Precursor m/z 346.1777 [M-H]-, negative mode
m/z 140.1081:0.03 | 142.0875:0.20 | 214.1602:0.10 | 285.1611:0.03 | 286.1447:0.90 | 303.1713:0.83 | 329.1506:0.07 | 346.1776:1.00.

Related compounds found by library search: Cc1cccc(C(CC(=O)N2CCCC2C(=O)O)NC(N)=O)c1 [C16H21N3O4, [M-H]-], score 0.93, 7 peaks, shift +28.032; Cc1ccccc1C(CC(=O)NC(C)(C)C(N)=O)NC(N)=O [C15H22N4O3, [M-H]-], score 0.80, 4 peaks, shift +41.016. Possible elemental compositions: C18H31ClFNS (0.0 ppm), C13H28F3N3O2S (-1.3 ppm), C18H25N3O4 (+1.4 ppm), C12H27F2N3O6 (-5.2 ppm), C10H26FN5O7 (+9.6 ppm); 35 CHNOPSFCl formulas within 10 ppm. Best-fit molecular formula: C18H25N3O4. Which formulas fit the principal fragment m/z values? 303.1713 C17H23N2O3-, 286.1447 C17H20NO3-, 142.0875 C7H12NO2-. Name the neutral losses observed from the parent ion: CHNO (isocyanic acid) to 303.1713. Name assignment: 1-[3-(carbamoylamino)-3-(2-methylphenyl)propanoyl]-3-methylpiperidine-2-carboxylic acid. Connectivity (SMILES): Cc1ccccc1C(CC(=O)N1CCCC(C)C1C(=O)O)NC(N)=O. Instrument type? Bruker timsTOF Pro 2. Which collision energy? 20 eV. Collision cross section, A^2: 183.4.
